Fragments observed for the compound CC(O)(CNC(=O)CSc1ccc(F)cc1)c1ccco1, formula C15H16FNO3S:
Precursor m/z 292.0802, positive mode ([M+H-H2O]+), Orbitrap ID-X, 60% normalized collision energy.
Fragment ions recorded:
mz_values = [42.034, 44.979, 55.054, 79.054, 80.049, 81.057, 81.070, 82.065, 83.049, 94.065, 95.049, 95.073, 96.080, 106.065, 107.049, 109.052, 121.065, 124.075, 136.075, 141.017];
intensity_values = [0.222, 0.586, 0.147, 0.989, 0.085, 0.163, 0.237, 0.071, 0.736, 0.148, 0.172, 0.086, 1.000, 0.089, 0.194, 0.091, 0.060, 0.693, 0.183, 0.567];
